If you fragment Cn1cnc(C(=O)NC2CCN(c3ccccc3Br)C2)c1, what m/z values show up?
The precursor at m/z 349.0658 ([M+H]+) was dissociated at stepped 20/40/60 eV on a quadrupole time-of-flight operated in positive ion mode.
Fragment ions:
LARGE (> 30 %): 109.040 [C5H5N2O+] 224.008 [C10H11BrN+] 349.066 [C15H18BrN4O+] | MEDIUM (5–30 %): 130.065 [C9H8N+] 144.082 [C10H10N+] 145.089 [C10H11N+] 154.950 [C6H4Br+] 181.961 [C7H5BrN+] 183.976 [C7H7BrN+] | SMALL (≤ 5 %): 104.050 [C7H6N+] 117.058 [C8H7N+] 221.991 [C10H9BrN+]
